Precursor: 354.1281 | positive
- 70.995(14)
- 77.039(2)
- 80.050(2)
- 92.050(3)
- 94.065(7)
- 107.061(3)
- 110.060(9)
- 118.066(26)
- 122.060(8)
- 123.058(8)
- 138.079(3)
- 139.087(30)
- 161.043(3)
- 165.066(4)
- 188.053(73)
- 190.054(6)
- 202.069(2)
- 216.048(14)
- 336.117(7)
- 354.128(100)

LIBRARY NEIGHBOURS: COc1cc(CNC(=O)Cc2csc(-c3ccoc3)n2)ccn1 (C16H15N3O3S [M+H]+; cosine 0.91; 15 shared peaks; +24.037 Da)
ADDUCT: [M+H]+
NEUTRAL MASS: 353.1198
FORMULA: C19H19N3O2S
FRAGMENTS: 216.048 C12H10NOS+, 188.053 C11H10NS+, 139.087 C7H11N2O+
SMILES: COc1cc(CNC(=O)Cc2csc(-c3ccc(C)cc3)n2)ccn1
NAME: N-[(2-methoxypyridin-4-yl)methyl]-2-[2-(4-methylphenyl)-1,3-thiazol-4-yl]acetamide
INSTRUMENT: Bruker timsTOF Pro 2
COLLISION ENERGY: 20/40/60 eV combined
CCS: 192.0
